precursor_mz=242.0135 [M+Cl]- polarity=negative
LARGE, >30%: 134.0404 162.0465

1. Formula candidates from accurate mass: C9H6FN3O2 (-1.5 ppm), C10H10NO2P (-3.9 ppm), C12H5N3O (+4.0 ppm), C11H10ClNO (-4.8 ppm)
2. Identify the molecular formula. C9H6FN3O2
3. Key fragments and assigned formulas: 162.0465 C8H5FN3-
4. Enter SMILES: O=C(O)c1cn(-c2ccc(F)cc2)nn1
5. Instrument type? Orbitrap ID-X
6. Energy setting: 15% (normalized)
